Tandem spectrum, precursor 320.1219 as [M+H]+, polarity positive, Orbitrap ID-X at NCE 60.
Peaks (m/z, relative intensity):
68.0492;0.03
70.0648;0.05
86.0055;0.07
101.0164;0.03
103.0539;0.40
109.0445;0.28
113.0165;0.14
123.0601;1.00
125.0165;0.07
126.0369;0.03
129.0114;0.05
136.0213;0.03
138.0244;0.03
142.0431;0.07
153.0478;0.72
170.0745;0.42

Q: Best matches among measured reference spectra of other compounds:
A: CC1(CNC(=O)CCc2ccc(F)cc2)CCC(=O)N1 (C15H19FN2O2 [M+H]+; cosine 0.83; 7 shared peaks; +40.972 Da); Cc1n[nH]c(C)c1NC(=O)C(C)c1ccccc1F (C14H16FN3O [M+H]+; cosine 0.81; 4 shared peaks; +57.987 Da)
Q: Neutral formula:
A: C16H18FN3OS
Q: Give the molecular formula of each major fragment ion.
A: 170.0745 C7H12N3S+, 153.0478 C7H9N2S+, 123.0601 C8H8F+
Q: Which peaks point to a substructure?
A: 109.0445 = fluorobenzyl; 70.0648 = pyrrolinium (proline/pyrrolidine immonium)
Q: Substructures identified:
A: amide, benzene ring, pyrrolidine, thiazole, aryl fluoride
Q: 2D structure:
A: O=C(CCc1ccccc1F)NC1CCN(c2nccs2)C1
